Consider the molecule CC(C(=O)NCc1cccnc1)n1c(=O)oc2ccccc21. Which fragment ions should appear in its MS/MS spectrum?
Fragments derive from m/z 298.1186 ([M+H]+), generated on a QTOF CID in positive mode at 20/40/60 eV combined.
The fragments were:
strong (>30%): 298.1200
medium (5-30%): 92.0500 93.0577 135.0558 136.0761
weak (<5%): 91.0547 107.0618 162.0554
CCS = 173.8
